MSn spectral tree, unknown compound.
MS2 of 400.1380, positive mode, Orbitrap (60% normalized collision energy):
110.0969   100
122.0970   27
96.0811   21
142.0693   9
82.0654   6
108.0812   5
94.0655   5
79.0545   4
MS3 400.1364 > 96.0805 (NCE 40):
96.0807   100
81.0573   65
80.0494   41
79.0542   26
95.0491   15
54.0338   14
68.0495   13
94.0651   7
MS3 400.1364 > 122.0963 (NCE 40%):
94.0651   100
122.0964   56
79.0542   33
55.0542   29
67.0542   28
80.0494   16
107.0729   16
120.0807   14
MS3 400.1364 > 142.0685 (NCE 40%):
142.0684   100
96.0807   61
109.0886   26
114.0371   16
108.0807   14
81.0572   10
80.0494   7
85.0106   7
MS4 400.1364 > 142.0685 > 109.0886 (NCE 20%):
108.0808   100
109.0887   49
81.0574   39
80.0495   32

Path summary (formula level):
C17H26N3O4S2+ -(C11H16N2O4S2)-> C6H10N+
C17H26N3O4S2+ -(C9H14N2O4S2)-> C8H12N+
C17H26N3O4S2+ -(C10H14N2O4S)-> C7H12NS+ -(HS)-> C7H11N+
State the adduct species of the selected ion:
[M+H]+
Formula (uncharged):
C17H25N3O4S2
SMILES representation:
CCNS(=O)(=O)c1ccc(C(=O)N=S2(=O)CCCC3(CCCN3)C2)cc1
